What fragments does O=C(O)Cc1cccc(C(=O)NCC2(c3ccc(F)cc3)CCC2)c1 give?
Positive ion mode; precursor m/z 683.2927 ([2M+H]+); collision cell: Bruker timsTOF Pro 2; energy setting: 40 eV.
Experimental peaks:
Abundant (30-100%): m/z 342.150
Less abundant (5-30%): m/z 163.039,180.066
Low abundance (0-5%): m/z 109.045
Collision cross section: 252.0
